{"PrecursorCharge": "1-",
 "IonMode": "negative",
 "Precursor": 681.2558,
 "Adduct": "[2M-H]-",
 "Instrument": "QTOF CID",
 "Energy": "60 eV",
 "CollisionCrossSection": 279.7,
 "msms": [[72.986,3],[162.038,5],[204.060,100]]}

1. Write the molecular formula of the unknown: C17H19N5OS
2. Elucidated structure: n1nc(NC(=O)NC2CCCC2C#N)sc1Cc1ccc(C)cc1
3. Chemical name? 1-(2-cyanocyclopentyl)-3-{5-[(4-methylphenyl)methyl]-1,3,4-thiadiazol-2-yl}urea
